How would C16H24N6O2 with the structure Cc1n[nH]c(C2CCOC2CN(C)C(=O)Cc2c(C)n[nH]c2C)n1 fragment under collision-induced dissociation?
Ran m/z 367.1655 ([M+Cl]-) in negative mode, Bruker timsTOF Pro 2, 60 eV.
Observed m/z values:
strong (>30%): 195.1250 [C9H15N4O-] 122.0721 [C6H8N3-]
medium (5-30%): 108.0569 [C5H6N3-] 134.0724 [C7H8N3-] 121.0643 165.1143 [C8H13N4-] 177.1143 [C9H13N4-] 135.0800 109.0648 136.0525 [C6H6N3O-]
weak (<5%): 149.0824 [C7H9N4-] 138.0679 [C6H8N3O-] 193.1096 [C9H13N4O-]
